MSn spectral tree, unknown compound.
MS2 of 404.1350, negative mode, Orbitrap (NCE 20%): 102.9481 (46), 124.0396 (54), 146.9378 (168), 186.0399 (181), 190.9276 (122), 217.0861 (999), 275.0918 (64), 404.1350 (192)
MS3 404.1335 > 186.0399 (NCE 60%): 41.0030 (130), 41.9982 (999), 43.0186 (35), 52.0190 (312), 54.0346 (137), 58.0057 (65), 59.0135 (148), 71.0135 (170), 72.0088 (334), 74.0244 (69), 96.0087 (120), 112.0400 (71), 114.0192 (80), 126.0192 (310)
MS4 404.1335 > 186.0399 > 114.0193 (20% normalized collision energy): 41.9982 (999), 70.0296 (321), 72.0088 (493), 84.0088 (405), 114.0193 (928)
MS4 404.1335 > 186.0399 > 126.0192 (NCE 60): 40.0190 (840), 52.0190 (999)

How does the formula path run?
C20H22NO8- -(C13H14O3)-> C7H8NO5- -(C3H4O2)-> C4H4NO3-
C20H22NO8- -(C13H14O3)-> C7H8NO5- -(C2H4O2)-> C5H4NO3-
ADDUCT	[M-H]-
FORMULA	C20H23NO8
SMILES	CCCc1cc(=O)oc2c(C)c(OCC(=O)NC(CCC(=O)O)C(=O)O)ccc12
NAME	EiM07-16914
